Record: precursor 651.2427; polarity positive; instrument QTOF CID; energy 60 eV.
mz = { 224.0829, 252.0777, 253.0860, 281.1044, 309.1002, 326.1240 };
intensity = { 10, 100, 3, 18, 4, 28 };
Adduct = [2M+H]+
Formula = C16H15N5O3
Precursor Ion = C32H31N10O6+
Fragments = 326.1240 C16H16N5O3+; 281.1044 C15H13N4O2+; 252.0777 C14H10N3O2+; 224.0829 C13H10N3O+
Smiles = NC(=O)CNC(=O)c1cccc(-c2cnc3[nH]c(=O)n(C)c3c2)c1
